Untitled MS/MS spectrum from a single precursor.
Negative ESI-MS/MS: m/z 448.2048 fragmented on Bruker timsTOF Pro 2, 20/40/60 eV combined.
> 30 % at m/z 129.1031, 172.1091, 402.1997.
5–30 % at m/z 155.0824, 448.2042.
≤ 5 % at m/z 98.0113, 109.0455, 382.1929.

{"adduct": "[M+HCOO]-", "formula": "C22H27F2N3O2", "smiles": "CC(C)(C)C(NC(=O)NC(Cc1ccccc1F)Cc1ccccc1F)C(N)=O", "name": "(2S)-2-({[1,3-bis(2-fluorophenyl)propan-2-yl]carbamoyl}amino)-3,3-dimethylbutanamide"}
